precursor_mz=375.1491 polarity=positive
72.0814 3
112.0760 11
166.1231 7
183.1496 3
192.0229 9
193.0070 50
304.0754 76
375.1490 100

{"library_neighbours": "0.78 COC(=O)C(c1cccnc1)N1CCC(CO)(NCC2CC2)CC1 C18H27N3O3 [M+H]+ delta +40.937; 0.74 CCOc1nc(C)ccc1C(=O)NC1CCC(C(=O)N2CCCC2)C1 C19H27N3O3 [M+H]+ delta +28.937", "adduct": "[M+H]+", "formula": "C18H22N4O3S", "neutral_losses": "C4H9N (pyrrolidine) to 304.0754", "groups": "amide, nitrile, thioether, pyridine, pyrrolidine", "smiles": "CSc1[nH]c(=O)c(C(=O)NC2CCC(C(=O)N3CCCC3)C2)cc1C#N", "instrument": "Bruker timsTOF Pro 2", "collision_energy": "20 eV", "ccs": "196.0"}
